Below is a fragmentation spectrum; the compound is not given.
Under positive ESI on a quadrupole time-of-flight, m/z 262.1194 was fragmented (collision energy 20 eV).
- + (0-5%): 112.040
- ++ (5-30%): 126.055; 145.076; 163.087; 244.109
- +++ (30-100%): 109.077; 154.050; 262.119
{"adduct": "[M+H]+", "neutral_mass": "261.1113", "precursor_ion": "C13H16N3O3+", "fragments": "163.087 C9H11N2O+, 154.050 C7H8NO3+, 109.077 C6H9N2+", "formula": "C13H15N3O3", "rdbe": "8", "groups": "amide; imide; pyridine", "name": "3-(2,5-dioxopyrrolidin-1-yl)-N-(4-methylpyridin-2-yl)propanamide", "smiles": "Cc1ccnc(NC(=O)CCN2C(=O)CCC2=O)c1"}
